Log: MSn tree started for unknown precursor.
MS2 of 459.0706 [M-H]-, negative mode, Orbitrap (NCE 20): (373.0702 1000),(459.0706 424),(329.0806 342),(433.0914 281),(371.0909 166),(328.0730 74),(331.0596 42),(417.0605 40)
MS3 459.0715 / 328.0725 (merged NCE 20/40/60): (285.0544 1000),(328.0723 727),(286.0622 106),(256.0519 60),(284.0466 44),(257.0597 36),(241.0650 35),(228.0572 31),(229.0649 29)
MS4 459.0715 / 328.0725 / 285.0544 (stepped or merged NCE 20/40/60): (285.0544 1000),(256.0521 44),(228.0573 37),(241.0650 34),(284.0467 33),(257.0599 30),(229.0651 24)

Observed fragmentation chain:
C25H15O9-, minus C4H3O5 gives C21H12O4-, minus C2H3O gives C19H9O3-
Q: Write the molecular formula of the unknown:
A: C25H16O9
Q: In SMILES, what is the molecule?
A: CC(=O)Oc1ccc2c(c1)Oc1cc(OC(C)=O)ccc1C21OC(=O)c2cc(C(=O)O)ccc21
Q: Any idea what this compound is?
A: 5-Carboxyfluorescein diacetate
